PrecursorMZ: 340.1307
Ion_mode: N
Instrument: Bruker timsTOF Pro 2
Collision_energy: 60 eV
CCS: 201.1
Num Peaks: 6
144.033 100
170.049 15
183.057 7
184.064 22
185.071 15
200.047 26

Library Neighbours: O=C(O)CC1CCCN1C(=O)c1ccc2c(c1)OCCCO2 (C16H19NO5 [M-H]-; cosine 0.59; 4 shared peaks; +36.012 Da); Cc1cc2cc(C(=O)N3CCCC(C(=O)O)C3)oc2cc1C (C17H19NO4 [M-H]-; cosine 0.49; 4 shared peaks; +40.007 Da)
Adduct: [M-H]-
Candidate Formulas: C9H21FN7O4P (+0.9 ppm), C18H19N3O4 (+1.2 ppm), C10H23N5O6S (+3.1 ppm), C8H20ClF4N7O (+7.6 ppm); 55 CHNOPSFCl formulas within 10 ppm
Formula: C18H19N3O4
Groups: carboxylic acid, amide, benzene ring, piperidine
Smiles: O=C(O)C1CCCN(C(=O)c2ccc(-c3nc(C4CC4)no3)cc2)C1
